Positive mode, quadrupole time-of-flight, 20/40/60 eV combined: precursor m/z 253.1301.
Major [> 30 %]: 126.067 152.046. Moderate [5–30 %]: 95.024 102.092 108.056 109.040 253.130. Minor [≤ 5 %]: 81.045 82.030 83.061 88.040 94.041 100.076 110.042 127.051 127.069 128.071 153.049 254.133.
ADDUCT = [M+H]+
FORMULA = C11H16N4O3
GROUPS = alcohol; methoxy; urea; pyrimidine
NAME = 3-cyclopropyl-3-(2-hydroxyethyl)-1-(2-methoxypyrimidin-4-yl)urea
SMILES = COc1nccc(NC(=O)N(CCO)C2CC2)n1
